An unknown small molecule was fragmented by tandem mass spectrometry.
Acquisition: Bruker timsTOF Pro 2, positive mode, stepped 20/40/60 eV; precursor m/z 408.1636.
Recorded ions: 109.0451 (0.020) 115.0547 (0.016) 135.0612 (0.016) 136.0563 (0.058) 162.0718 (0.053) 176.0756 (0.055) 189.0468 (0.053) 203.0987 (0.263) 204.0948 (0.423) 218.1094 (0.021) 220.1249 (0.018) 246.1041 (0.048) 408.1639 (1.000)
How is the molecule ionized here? [M+H]+
Any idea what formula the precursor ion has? C22H20F2N5O+
Anyone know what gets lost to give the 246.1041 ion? C9H7FN2
Which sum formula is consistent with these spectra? C22H19F2N5O
Substructure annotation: amide; benzene ring; imidazole; pyrazole; aryl fluoride
Connectivity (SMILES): Cc1nccn1-c1ccc(C(C)NC(=O)c2c[nH]nc2-c2ccccc2F)cc1F
